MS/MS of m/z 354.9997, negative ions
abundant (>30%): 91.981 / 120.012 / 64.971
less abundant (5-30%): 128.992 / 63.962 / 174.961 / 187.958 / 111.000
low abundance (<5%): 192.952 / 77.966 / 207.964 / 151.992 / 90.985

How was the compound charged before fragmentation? [M-H]-. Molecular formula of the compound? C11H14ClFN2O4S2. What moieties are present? sulfonamide; benzene ring; aryl fluoride; aryl chloride. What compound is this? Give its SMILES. O=S(=O)(NCCN1CCCS1(=O)=O)c1cccc(Cl)c1F. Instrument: Bruker timsTOF Pro 2. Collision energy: 60 eV. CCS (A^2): 171.4.
